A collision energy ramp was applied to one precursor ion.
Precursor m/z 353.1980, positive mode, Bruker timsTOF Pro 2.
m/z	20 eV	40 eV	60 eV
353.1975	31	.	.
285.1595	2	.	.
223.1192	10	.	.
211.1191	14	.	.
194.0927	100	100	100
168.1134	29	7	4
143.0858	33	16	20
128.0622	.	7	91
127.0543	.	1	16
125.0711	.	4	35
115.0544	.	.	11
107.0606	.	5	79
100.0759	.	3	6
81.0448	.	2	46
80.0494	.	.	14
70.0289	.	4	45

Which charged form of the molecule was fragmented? [M+H]+. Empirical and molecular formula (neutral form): C20H24N4O2. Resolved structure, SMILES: O=C(NC1C2CCc3ccccc3C21)N1CCOC(Cn2cccn2)C1.
